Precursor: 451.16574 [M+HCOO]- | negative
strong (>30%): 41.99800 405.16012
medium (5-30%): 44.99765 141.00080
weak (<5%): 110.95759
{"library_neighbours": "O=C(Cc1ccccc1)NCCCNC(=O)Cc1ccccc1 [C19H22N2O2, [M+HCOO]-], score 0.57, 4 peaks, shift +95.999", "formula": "C19H26N4O4S", "precursor_ion": "C20H27N4O6S-", "fragments": "405.16012 C19H25N4O4S-; 41.99800 CNO-", "rdbe": "9", "smiles": "N1(CCNC(=O)c2nc(CCS(=O)(=O)c3ccccc3)no2)CCC(C)CC1", "name": "3-[2-(BENZENESULFONYL)ETHYL]-N-[2-(4-METHYLPIPERIDIN-1-YL)ETHYL]-1,2,4-OXADIAZOLE-5-CARBOXAMIDE", "instrument": "Orbitrap ID-X", "collision_energy": "merged NCE 15/20/60"}
